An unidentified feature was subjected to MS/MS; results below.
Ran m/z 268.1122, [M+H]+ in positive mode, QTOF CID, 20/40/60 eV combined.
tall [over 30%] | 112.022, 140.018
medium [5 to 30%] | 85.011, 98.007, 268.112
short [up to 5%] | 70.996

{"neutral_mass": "267.1041", "precursor_ion": "C12H18N3O2S+", "fragments": "140.018 C6H6NOS+; 112.022 C5H6NS+; 98.007 C4H4NS+", "formula": "C12H17N3O2S", "rdbe": "6", "groups": "amide, piperazine, thiazole", "smiles": "CC(=O)N1CCN(C(=O)CCc2cscn2)CC1"}
